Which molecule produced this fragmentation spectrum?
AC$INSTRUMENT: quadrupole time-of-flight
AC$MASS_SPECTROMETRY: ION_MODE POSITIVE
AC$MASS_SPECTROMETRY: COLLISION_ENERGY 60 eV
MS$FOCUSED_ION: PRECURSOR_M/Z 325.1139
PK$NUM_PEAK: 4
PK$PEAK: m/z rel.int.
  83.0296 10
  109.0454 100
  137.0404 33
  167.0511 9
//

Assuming [M+H]+, what neutral mass results? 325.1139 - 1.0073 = 324.1066 Da.
Elemental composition C14H17FN4O2S (+3.1 ppm, RDBE 8), picked from 63 formulas within 10 ppm.
Explained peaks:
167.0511 C9H8FO2+, loss of C5H10N4S
137.0404 C8H6FO+, loss of C6H12N4OS
109.0454 C7H6F+, loss of C7H12N4O2S; fluorobenzyl
Bond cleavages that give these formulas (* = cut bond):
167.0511 *Cc1ccc(F)cc1C(=O)OC
137.0404 *Cc1ccc(F)cc1C(*)=O
109.0454 *Cc1ccc(F)cc1*
Confirmed: COC(=O)c1cc(F)ccc1CSc1nnc(N)n1C(C)C (C14H17FN4O2S).
